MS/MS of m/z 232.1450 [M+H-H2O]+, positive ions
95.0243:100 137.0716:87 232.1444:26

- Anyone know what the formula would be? C13H19N3O2
- Major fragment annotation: 137.0716 C7H9N2O+; 95.0243 C4H3N2O+
- Structure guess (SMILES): C12(CC1)CN(C(=O)c1ccn(C(C)C)n1)CC2O
- Instrument: Bruker timsTOF Pro 2
- Collision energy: 20/40/60 eV combined
- Collision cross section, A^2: 151.4
